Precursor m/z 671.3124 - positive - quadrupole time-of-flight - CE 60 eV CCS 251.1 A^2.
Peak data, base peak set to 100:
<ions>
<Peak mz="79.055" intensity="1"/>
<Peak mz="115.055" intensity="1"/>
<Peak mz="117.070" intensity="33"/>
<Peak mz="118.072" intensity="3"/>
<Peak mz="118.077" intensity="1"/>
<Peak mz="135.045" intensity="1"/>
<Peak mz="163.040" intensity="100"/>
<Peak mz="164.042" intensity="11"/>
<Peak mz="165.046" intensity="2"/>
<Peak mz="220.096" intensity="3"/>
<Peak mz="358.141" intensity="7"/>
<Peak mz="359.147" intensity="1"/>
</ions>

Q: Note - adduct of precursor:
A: [2M+H]+
Q: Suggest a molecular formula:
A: C21H21NO3
Q: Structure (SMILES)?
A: O=C(O)Cc1cccc(C(=O)N(C2CC2)C2CCc3ccccc32)c1
